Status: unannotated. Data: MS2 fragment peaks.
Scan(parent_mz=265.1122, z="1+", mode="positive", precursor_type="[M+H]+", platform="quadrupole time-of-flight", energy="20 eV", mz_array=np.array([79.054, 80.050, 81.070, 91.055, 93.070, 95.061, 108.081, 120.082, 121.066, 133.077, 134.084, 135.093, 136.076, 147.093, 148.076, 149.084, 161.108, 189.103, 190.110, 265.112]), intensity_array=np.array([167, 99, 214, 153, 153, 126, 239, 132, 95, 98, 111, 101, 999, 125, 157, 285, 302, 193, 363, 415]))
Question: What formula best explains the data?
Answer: C12H16N4OS
Question: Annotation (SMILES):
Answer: c1c(CSC)nnn1Cc1noc2c1CCCC2
